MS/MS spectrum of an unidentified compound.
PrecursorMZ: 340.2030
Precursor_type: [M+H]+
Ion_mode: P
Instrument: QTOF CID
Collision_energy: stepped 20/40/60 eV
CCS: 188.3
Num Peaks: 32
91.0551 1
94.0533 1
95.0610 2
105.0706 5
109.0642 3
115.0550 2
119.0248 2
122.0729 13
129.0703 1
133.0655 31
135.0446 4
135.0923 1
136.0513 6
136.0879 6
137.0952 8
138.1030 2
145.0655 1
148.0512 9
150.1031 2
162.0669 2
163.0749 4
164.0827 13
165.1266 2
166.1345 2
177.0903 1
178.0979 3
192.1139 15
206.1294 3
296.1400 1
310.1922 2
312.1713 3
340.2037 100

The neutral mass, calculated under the [M+H]+ assumption, is 340.2030 - 1.0073 = 339.1957 Da.
27 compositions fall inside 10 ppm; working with C20H25N3O2 (+3.1 ppm; RDBE 10).
MS2 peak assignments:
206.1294 C11H16N3O+, loss of C9H10O
192.1139 C10H14N3O+, loss of C10H12O
164.0827 C8H10N3O+, loss of C12H16O
163.0749 C10H11O2+, loss of C10H15N3
136.0879 C7H10N3+, loss of C13H16O2
133.0655 C9H9O+, loss of C11H17N3O
105.0706 C8H9+, loss of C12H17N3O2
Suggested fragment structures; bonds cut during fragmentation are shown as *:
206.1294 *CC(=O)Nc1ccc(N(CC)CC)nc1
192.1139 *C(=O)Nc1ccc(N(CC)CC)nc1
133.0655 *C1OCCc2ccccc21
105.0706 *CCc1ccccc1*
Answer: N-[6-(diethylamino)pyridin-3-yl]-2-(3,4-dihydro-1H-2-benzopyran-1-yl)acetamide; C20H25N3O2; CCN(CC)c1ccc(NC(=O)CC2OCCc3ccccc32)cn1
